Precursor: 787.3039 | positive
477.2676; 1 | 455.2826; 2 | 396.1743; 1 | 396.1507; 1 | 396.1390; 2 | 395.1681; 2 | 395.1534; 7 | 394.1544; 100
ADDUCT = [2M+H]+
FORMULA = C17H23N5O4S
FRAGMENTS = 394.1544 C17H24N5O4S+
RDBE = 9
INSTRUMENT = Bruker timsTOF Pro 2
COLLISION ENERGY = 20 eV
CCS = 269.1
